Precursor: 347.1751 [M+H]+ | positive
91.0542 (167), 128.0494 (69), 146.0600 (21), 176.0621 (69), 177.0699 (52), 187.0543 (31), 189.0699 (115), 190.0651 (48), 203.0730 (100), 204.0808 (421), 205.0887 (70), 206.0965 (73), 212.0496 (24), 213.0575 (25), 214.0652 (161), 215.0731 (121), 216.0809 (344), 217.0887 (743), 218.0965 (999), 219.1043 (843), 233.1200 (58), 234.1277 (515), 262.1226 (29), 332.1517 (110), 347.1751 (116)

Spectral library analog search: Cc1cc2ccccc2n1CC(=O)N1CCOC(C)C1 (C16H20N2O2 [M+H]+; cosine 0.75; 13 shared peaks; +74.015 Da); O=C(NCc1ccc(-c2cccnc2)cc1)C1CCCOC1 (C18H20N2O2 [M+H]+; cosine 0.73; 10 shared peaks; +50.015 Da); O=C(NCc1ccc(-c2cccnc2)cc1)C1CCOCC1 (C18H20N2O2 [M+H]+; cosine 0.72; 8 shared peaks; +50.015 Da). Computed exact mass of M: 346.1681. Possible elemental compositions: C14H23F5N2O2 (-0.4 ppm), C22H22N2O2 (-0.9 ppm), C17H23ClN6 (+1.6 ppm), C15H22N8S (-2.9 ppm); 25 CHNOPSFCl formulas within 5 ppm. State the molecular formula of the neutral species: C22H22N2O2. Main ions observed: 234.1277 C17H16N+; 219.1043 C16H13N+; 218.0965 C16H12N+; 217.0887 C16H11N+; 216.0809 C16H10N+; 214.0652 C16H8N+; 204.0808 C15H10N+; 91.0542 C7H7+. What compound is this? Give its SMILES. CCc1ccc(-c2cc(C(=O)N3CCOCC3)c3ccccc3n2)cc1. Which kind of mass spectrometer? Orbitrap ID-X, MSn scans merged into one pseudo-MS2. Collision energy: stepped or merged NCE 20/40/60.
